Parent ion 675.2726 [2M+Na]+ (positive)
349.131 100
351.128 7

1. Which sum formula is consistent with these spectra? C14H22N4O3S
2. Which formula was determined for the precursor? C28H44N8NaO6S2+
3. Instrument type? Bruker timsTOF Pro 2
4. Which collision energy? 20 eV
5. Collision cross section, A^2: 255.7
